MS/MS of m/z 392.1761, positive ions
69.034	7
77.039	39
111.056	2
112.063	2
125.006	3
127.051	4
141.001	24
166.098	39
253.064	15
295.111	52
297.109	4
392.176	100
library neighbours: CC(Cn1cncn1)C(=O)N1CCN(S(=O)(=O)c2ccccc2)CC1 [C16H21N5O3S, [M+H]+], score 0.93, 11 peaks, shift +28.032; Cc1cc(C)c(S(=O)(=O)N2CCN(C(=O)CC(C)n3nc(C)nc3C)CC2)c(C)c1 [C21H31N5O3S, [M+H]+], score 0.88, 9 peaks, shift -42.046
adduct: [M+H]+
formula: C18H25N5O3S
diagnostic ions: 77.039 = phenyl
groups: amide, sulfonamide, benzene ring, piperazine
smiles: Cc1nc(C)n(CC(C)C(=O)N2CCN(S(=O)(=O)c3ccccc3)CC2)n1
instrument: Bruker timsTOF Pro 2
collision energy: 20/40/60 eV combined
ccs: 181.2
